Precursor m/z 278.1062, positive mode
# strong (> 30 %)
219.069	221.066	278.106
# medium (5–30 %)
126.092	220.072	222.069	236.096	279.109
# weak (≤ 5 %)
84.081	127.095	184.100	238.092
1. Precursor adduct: [M+H]+
2. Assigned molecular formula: C14H16ClN3O
3. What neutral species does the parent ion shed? C2H2O (ketene) to 236.096
4. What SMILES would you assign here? CC(=O)NC1CCCN(c2ccc(C#N)c(Cl)c2)C1
5. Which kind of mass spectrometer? Bruker timsTOF Pro 2
6. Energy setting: 20 eV
7. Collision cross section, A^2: 166.0
